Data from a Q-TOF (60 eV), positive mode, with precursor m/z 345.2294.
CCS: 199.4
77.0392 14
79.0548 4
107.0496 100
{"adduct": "[M+H]+", "neutral_mass": "344.2212", "formula": "C19H28N4O2", "fragments": "107.0496 C7H7O+, 79.0548 C6H7+, 77.0392 C6H5+", "rdbe": "8", "smiles": "C1(CNCc2ccc(OC(C)C)cc2)CC(c2nnc(C)[nH]2)CC1O"}
